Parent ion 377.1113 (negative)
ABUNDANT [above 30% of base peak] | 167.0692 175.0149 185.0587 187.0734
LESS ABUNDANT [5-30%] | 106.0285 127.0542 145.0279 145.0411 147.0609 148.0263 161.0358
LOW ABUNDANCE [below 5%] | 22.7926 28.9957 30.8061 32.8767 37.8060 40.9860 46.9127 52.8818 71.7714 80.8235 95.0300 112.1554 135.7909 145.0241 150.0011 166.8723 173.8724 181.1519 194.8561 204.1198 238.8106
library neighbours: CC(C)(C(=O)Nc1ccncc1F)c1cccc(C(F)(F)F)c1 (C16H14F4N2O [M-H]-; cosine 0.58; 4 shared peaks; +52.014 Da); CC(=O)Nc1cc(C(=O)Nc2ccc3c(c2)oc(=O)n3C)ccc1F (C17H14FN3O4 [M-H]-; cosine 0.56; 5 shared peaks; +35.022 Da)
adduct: [M-H]-
formula: C19H17F3N2O3
precursor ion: C19H16F3N2O3-
smiles: Cn1c(=O)oc2cc(NC(=O)C(C)(C)c3cccc(C(F)(F)F)c3)ccc21
name: 2-methyl-N-(3-methyl-2-oxo-2,3-dihydro-1,3-benzoxazol-6-yl)-2-[3-(trifluoromethyl)phenyl]propanamide
instrument: Bruker timsTOF Pro 2
collision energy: 60 eV
ccs: 200.8
